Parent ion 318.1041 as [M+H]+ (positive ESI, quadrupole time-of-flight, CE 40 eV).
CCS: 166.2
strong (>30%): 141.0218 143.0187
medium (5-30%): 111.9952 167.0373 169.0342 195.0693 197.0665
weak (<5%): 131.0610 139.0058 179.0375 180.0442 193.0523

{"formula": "C13H20ClN3O2S", "smiles": "C1CC(N(C)S(=O)(=O)CC)CCN1c1ccc(Cl)cn1"}
